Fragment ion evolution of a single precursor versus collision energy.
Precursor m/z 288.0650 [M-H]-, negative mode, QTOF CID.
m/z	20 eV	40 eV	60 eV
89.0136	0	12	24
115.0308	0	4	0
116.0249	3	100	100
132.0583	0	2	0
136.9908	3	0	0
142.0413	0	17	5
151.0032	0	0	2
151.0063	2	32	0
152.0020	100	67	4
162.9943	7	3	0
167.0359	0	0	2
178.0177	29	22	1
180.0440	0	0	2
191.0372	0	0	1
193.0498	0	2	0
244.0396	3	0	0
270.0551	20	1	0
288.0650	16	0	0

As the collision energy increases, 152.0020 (C6H3ClN3-) gives way to 116.0249 (C6H2N3-) as the dominant ion.
Question: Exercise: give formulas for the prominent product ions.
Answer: 270.0551 C13H9ClN5-, 178.0177 C8H5ClN3-, 152.0020 C6H3ClN3-, 151.0063 C7H4ClN2-, 142.0413 C8H4N3-, 116.0249 C6H2N3-, 89.0136 C5HN2-
Question: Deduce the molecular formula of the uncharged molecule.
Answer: C13H12ClN5O
Question: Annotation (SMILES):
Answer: N#Cc1cnc(NC2CC(O)C2n2cccn2)c(Cl)c1
